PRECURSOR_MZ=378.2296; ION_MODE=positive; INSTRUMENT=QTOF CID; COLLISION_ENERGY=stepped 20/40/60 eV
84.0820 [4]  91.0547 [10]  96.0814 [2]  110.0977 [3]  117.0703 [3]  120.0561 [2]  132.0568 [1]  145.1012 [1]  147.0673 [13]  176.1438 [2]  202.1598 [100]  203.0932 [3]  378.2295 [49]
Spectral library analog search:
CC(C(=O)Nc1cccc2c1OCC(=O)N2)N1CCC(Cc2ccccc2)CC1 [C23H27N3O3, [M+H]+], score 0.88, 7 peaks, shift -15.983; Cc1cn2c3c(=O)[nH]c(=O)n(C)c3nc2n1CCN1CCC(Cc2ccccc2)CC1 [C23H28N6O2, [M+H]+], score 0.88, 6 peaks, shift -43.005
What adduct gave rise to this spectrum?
[M+H]+
Neutral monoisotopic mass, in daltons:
377.2216
Give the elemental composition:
C22H27N5O
Can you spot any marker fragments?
91.0547 = benzyl/tropylium; 84.0820 = tetrahydropyridinium (piperidine type)
rdbe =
12
Putative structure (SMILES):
CC(C(=O)NCc1nc2cccnc2[nH]1)N1CCC(Cc2ccccc2)CC1
